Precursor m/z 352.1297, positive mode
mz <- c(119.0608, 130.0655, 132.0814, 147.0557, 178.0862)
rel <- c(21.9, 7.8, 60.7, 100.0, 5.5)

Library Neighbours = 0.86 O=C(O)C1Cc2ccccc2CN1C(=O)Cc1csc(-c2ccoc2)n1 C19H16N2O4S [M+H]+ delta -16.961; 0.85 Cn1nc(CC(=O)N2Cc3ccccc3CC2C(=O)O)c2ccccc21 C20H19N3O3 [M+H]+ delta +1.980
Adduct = [M+H]+
Candidate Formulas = C12H23ClN5O3P (-0.8 ppm), C19H17N3O4 (+1.5 ppm), C17H19F2N3OS (+2.1 ppm), C11H22ClN7O2S (-5.7 ppm); 77 CHNOPSFCl formulas within 10 ppm
Formula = C19H17N3O4
Name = 2-[2-(2-oxo-2,3-dihydro-1H-1,3-benzodiazol-1-yl)acetyl]-1,2,3,4-tetrahydroisoquinoline-3-carboxylic acid
Smiles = O=C(O)C1Cc2ccccc2CN1C(=O)Cn1c(=O)[nH]c2ccccc21
Instrument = Bruker timsTOF Pro 2
Collision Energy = 40 eV
Ccs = 181.1
